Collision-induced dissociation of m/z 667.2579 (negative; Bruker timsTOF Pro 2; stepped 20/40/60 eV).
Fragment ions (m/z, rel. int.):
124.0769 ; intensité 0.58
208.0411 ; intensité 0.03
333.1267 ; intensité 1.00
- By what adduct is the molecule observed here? [2M-H]-
- What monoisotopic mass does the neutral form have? 334.1329
- Formula: C17H19FN2O4
- Structural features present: carboxylic acid, amide, benzene ring, aryl fluoride
- Structure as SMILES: c1cc(F)ccc1C(CC(=O)O)NC(=O)c1cc(C(C)(C)C)on1
